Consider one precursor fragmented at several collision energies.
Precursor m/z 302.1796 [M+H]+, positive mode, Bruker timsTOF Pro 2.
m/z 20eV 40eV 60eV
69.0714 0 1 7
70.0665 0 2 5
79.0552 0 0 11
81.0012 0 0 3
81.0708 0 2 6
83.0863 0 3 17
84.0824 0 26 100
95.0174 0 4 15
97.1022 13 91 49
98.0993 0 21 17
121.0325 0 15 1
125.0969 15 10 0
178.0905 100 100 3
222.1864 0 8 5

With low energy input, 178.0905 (C7H16NO2S+) is the prominent product ion; with high energy input, 84.0824 (C5H10N+) is.
FRAGMENTS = 178.0905 C7H16NO2S+; 125.0969 C8H13O+; 121.0325 C4H9O2S+; 97.1022 C7H13+; 95.0174 C2H7O2S+; 84.0824 C5H10N+; 83.0863 C6H11+; 79.0552 C6H7+
FORMULA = C15H27NO3S
SMILES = CC(CS(C)(=O)=O)N(C(=O)CC1CCCCC1)C1CC1
